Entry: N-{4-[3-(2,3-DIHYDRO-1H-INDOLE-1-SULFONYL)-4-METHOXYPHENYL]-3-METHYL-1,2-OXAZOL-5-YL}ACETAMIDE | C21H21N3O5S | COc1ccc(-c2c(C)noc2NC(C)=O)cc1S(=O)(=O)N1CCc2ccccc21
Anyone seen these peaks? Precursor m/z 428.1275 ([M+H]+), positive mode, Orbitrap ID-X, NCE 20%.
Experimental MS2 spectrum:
strong (>30%): 119.0724
medium (5-30%): 118.0646 369.0901
weak (<5%): 134.0595 182.0266 188.0701 305.1282 428.1264
